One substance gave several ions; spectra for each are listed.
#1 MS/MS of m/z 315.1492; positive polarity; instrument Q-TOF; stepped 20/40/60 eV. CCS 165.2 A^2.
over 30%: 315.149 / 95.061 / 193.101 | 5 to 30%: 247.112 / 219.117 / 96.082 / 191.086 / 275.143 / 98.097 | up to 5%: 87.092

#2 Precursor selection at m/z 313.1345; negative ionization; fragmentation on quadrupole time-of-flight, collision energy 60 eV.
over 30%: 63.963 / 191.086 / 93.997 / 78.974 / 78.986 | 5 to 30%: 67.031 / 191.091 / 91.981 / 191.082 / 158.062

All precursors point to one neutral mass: 314.1419 from 315.1492 as [M+H]+, 314.1418 from 313.1345 as [M-H]-.
Which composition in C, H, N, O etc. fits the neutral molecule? C13H22N4O3S
Major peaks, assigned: from the [M+H]+ precursor, 247.112 C10H19N2O3S+, 219.117 C9H19N2O2S+, 193.101 C7H17N2O2S+, 96.082 C6H10N+, 95.061 C5H7N2+
Putative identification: N-({1-[2-(1H-pyrazol-1-yl)propanoyl]piperidin-3-yl}methyl)methanesulfonamide
Top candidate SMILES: CC(C(=O)N1CCCC(CNS(C)(=O)=O)C1)n1cccn1
